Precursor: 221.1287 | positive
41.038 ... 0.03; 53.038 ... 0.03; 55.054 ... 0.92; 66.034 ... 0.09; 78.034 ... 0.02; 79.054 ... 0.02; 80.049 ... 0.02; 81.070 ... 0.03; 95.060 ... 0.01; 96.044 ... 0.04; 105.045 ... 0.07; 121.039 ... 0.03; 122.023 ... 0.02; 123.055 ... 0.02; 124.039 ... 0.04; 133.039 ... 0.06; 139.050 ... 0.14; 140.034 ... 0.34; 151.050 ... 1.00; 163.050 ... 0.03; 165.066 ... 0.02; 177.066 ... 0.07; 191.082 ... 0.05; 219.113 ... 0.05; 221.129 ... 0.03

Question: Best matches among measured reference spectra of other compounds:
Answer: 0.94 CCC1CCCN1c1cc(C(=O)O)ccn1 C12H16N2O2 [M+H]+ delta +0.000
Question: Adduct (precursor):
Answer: [M+H]+
Question: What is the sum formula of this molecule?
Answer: C12H16N2O2
Question: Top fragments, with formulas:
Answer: 177.066 C9H9N2O2+; 151.050 C7H7N2O2+; 139.050 C6H7N2O2+; 105.045 C6H5N2+; 55.054 C4H7+
Question: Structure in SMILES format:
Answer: CC1CCCN(c2cc(C(=O)O)ccn2)C1
Question: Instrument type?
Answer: Orbitrap ID-X
Question: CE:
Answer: NCE 60
